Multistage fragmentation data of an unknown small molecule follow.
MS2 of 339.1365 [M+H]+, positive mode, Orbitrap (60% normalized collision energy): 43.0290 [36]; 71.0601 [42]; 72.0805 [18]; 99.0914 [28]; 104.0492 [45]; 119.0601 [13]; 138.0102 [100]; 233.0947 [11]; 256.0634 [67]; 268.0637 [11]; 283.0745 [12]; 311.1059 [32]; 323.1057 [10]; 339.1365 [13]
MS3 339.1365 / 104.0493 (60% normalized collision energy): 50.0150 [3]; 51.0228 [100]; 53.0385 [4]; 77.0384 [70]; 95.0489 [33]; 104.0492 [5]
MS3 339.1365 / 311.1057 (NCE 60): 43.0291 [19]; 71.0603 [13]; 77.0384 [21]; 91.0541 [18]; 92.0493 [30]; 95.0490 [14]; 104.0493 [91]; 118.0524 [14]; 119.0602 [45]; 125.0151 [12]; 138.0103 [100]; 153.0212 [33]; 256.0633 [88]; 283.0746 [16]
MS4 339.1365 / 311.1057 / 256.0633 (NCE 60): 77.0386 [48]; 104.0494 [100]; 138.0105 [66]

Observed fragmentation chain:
C19H20ClN4+, minus C2H4 gives C17H16ClN4+, minus C3H5N gives C14H11ClN3+
1. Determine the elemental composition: C19H19ClN4
2. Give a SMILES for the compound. c1ccc(-c2nnc(-c3ccc(Cl)cc3)nc2N(CC)CC)cc1
3. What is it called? N-[3-(4-chlorophenyl)-6-phenyl-1,2,4-triazin-5-yl]-N,N-diethylamine
